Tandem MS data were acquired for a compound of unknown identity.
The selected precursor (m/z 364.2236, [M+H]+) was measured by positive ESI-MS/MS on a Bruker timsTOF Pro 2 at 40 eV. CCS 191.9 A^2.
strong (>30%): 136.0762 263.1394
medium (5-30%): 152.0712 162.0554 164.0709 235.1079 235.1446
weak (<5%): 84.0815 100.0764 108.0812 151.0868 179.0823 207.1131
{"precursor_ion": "C19H30N3O4+", "fragments": "263.1394 C14H19N2O3+, 164.0709 C9H10NO2+, 136.0762 C8H10NO+", "formula": "C19H29N3O4", "groups": "amide, alcohol, pyrrolidine", "smiles": "Cc1cn(C)c(CC(=O)N2CCC(C)(O)C2)c1C(=O)N1CCC(C)(O)C1"}
